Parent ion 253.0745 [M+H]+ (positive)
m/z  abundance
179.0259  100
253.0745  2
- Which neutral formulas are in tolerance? C7H10F2N4O4 (+0.8 ppm), C12H13ClN2O2 (+2.7 ppm), C10H12N4O2S (-3.5 ppm); 11 CHNOPSFCl formulas within 5 ppm
- So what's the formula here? C12H13ClN2O2
- Substructures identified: urea, benzene ring, aryl chloride
- Suggested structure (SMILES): CN1C(=O)NC2CC1(C)Oc1ccc(Cl)cc12
- Instrument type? Orbitrap ID-X
- Collision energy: NCE 30%
